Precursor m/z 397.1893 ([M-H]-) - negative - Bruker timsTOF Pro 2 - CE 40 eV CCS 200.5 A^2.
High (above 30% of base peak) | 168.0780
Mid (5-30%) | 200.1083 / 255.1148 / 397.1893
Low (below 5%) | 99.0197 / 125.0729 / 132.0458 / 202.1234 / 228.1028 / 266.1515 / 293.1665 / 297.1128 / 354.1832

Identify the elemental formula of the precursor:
C21H25N4O4-
Predicted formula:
C21H26N4O4
SMILES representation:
CC(C)CC(C(=O)N1CCCC2(C1)NC(=O)NC2=O)N1Cc2ccccc2C1=O
